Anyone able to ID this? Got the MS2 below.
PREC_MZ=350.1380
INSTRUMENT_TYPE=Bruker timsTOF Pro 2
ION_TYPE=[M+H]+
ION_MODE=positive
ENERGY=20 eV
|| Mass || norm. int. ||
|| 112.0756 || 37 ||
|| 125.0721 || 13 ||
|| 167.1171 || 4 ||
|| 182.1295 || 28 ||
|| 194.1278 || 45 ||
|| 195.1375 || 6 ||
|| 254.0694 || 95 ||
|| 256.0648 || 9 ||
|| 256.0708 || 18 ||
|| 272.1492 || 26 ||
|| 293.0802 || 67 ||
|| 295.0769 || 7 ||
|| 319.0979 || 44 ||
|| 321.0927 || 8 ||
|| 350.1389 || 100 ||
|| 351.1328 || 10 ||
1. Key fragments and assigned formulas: 319.0979 C15H16ClN4O2+; 293.0802 C13H14ClN4O2+; 254.0694 C11H13ClN3O2+; 182.1295 C9H16N3O+; 167.1171 C9H15N2O+; 125.0721 C6H9N2O+; 112.0756 C6H10NO+
2. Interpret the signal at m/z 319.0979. C15H16ClN4O2+
3. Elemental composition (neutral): C16H20ClN5O2
4. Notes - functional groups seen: amide, tertiary amine, pyridine, morpholine, pyrazole, aryl chloride
5. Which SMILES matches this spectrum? CN1CCOC(CNC(=O)c2ccncc2Cl)C1c1ccnn1C
6. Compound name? 3-chloro-N-{[(2S,3S)-4-methyl-3-(1-methyl-1H-pyrazol-5-yl)morpholin-2-yl]methyl}pyridine-4-carboxamide
